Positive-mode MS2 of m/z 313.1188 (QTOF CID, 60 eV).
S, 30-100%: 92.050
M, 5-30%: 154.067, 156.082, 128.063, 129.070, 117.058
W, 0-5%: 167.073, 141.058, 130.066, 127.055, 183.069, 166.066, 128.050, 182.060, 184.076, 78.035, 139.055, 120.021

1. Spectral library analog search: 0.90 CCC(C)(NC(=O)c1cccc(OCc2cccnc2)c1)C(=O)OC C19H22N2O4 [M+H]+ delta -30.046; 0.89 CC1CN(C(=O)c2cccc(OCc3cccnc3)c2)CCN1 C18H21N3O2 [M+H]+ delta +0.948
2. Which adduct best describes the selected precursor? [M+H]+
3. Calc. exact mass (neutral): 312.1110
4. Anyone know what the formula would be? C17H16N2O4
5. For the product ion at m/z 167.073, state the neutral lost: C5H8NO4
6. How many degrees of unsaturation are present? 11
7. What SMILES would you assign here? O=C(NC1(C(=O)O)CC1)c1cccc(OCc2cccnc2)c1
